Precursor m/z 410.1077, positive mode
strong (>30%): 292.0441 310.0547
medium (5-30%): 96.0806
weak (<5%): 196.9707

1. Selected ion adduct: [M+H]+
2. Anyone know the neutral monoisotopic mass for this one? 409.1001
3. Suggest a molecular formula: C18H24BrN3O3
4. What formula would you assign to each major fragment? 310.0547 C13H17BrN3O+, 292.0441 C13H15BrN3+, 196.9707 C7H6BrN2+, 96.0806 C6H10N+
5. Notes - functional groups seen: amide, aniline nitrogen, carbamate, benzene ring, piperidine, pyrrolidine, aryl bromide
6. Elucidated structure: CC(C)(C)OC(=O)N1C2CCC(C2)C1C(=O)Nc1ccc(Br)cc1N
7. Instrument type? Orbitrap ID-X
8. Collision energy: NCE 20%
